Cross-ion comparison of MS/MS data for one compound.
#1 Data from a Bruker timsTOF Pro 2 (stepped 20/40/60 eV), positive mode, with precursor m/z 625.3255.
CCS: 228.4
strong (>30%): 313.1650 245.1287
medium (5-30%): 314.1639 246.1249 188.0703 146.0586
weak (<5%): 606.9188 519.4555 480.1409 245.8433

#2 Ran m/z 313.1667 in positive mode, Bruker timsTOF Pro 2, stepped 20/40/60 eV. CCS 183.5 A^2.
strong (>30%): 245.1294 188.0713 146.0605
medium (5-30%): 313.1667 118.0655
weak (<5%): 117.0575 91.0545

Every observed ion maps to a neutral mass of 312.1591 from 625.3255 as [2M+H]+; 312.1594 from 313.1667 as [M+H]+.
1. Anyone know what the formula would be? C17H20N4O2
2. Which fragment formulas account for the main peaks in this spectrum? from the [M+H]+ precursor, 245.1294 C14H17N2O2+; 188.0713 C11H10NO2+; 146.0605 C9H8NO+; 118.0655 C8H8N+
3. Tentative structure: CC(=O)N1CCc2cc(C(=O)NCCCn3ccnc3)ccc21
